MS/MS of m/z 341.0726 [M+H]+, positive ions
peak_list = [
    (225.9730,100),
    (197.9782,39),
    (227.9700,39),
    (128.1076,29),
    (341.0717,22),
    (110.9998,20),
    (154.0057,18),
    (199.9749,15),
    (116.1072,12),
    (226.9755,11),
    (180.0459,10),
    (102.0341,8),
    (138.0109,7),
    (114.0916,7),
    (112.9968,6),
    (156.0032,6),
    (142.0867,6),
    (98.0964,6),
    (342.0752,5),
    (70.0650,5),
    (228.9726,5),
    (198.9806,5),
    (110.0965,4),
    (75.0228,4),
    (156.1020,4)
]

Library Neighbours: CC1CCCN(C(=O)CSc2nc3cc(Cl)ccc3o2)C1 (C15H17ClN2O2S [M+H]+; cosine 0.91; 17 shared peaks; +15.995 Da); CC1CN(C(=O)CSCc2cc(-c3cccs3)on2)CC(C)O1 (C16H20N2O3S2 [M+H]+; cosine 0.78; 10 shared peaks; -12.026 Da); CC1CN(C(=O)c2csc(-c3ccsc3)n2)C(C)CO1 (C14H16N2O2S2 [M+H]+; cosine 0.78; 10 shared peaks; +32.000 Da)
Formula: C15H17ClN2O3S
Fragments: 225.9730 C9H5ClNO2S+, 197.9782 C8H5ClNOS+, 154.0057 C7H5ClNO+, 142.0867 C7H12NO2+, 128.1076 C7H14NO+, 116.1072 C6H14NO+, 114.0916 C6H12NO+, 102.0341 C7H4N+
Smiles: CC1CN(C(=O)CSc2nc3cc(Cl)ccc3o2)CC(C)O1
Instrument: Bruker timsTOF Pro 2
Collision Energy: stepped 20/40/60 eV
Ccs: 178.6
